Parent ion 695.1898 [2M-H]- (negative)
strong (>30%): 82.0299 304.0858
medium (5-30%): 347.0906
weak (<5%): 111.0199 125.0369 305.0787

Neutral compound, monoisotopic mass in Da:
348.0989
Best-fit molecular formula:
C16H17ClN4O3
Sum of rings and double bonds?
10
Structure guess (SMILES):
O=C(Cn1ccc(=O)[nH]c1=O)NC1CCN(c2cccc(Cl)c2)C1
Instrument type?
Bruker timsTOF Pro 2
Which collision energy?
60 eV
CCS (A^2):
252.2
